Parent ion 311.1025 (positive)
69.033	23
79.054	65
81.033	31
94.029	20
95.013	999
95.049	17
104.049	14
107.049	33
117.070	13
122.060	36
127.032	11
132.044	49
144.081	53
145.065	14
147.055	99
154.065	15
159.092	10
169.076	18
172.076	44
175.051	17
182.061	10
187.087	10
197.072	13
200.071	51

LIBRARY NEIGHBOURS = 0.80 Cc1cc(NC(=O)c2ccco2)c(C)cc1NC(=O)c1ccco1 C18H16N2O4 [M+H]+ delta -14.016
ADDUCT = [M+H]+
FORMULA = C17H14N2O4
SMILES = c1(C(=O)Nc2cc(NC(=O)c3ccco3)ccc2C)ccco1
NAME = N-[5-(2-furoylamino)-2-methylphenyl]-2-furamide
INSTRUMENT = Orbitrap ID-X
COLLISION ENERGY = NCE 60%
